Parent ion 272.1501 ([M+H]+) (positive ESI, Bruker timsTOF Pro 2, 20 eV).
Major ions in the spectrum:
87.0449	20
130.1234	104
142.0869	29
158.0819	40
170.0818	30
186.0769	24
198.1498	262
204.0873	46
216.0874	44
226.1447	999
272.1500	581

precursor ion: C13H22NO5+
neutral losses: CH2O2 (formic acid (or H2O + CO)) to 226.1447
formula: C13H21NO5
smiles: CC(C)C1CN(C(=O)C2CCC(C(=O)O)O2)CCO1
